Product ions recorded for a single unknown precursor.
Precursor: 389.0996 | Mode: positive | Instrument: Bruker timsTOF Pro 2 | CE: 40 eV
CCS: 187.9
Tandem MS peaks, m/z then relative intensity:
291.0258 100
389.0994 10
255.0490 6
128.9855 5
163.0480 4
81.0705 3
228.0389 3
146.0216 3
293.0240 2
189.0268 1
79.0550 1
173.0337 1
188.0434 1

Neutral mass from [M+H]+: 389.0996 - 1.0073 = 388.0923 Da.
formula_candidates=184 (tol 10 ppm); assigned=C16H16ClF3N4O2; error=+2.4 ppm; rdbe=9
Which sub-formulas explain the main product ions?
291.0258 C10H7ClF3N4O+, loss of C6H10O
255.0490 C10H6F3N4O+, loss of C6H11ClO
128.9855 C4H2ClN2O+, loss of C12H15F3N2O
81.0705 C6H9+, loss of C10H8ClF3N4O2
ID: c1(NC2CCC(O)CC2)cnn(-c2ccc(C(F)(F)F)cn2)c(=O)c1Cl  FORMULA: C16H16ClF3N4O2
